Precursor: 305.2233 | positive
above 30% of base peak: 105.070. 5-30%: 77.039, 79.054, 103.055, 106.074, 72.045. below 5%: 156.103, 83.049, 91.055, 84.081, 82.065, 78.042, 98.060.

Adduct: [M+H]+
Candidate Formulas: C17H33ClO2 (-2.9 ppm), C18H28N2O2 (+3.1 ppm), C13H29ClN6 (+5.9 ppm), C11H25FN8O (+8.2 ppm); 9 CHNOPSFCl formulas within 10 ppm
Formula: C18H28N2O2
Precursor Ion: C18H29N2O2+
Fragments: 105.070 C8H9+, 79.054 C6H7+, 77.039 C6H5+
Smiles: Cc1ccccc1CC(C)NCC1CCC(C(=O)N(C)C)O1
Instrument: Bruker timsTOF Pro 2
Collision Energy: 60 eV
Ccs: 172.4
